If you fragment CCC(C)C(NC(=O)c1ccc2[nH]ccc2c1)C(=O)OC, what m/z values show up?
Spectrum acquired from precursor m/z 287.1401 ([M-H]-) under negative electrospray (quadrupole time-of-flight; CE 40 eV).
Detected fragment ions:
255.1228	26
255.1158	30	C15H15N2O2-
227.1177	152	C14H15N2O-
211.0508	582	C12H7N2O2-
198.0428	35	C11H6N2O2-
183.0548	21	C11H7N2O-
169.0414	64	C10H5N2O-
154.0528	44
143.0370	224	C9H5NO-
116.0511	604	C8H6N-
115.0429	999	C8H5N-
114.0353	31	C8H4N-
